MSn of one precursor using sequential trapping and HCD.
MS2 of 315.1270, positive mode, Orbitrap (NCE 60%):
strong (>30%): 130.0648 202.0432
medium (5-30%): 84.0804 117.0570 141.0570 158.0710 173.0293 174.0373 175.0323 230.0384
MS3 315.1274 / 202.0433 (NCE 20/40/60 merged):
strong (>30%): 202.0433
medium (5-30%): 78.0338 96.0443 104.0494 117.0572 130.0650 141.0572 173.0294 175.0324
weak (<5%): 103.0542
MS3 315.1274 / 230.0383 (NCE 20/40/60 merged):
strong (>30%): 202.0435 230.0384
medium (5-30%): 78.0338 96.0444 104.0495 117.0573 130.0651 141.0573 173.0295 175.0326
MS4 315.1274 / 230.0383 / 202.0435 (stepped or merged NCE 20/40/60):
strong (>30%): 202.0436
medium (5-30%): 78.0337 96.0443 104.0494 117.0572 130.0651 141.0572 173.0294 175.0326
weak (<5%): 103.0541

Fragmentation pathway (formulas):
C16H19N4OS+, minus C6H11NO gives C10H8N3S+
C16H19N4OS+, minus C5H11N gives C11H8N3OS+, minus CO gives C10H8N3S+
Adduct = [M+H]+
Formula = C16H18N4OS
Smiles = O=C(CSc1ccc(-c2ccccn2)nn1)N1CCCCC1
